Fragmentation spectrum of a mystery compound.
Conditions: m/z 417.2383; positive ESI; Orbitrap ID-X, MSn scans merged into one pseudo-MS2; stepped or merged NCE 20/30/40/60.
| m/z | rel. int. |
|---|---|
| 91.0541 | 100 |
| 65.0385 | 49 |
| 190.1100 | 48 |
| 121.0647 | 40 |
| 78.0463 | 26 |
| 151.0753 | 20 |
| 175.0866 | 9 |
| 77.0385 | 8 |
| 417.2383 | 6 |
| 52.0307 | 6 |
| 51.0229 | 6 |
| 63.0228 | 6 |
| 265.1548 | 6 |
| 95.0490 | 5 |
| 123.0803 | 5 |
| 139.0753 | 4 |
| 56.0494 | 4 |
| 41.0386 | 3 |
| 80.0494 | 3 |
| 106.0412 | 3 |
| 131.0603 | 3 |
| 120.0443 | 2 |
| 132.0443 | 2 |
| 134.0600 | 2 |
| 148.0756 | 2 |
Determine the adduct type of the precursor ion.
[M+H]+
From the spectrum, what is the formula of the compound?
C23H32N2O5
What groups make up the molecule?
alcohol, methoxy, tertiary amine, aniline nitrogen, benzene ring, piperazine
Structure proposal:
COc1ccc(OC)c(COCC(O)CN2CCN(c3ccccc3OC)CC2)c1
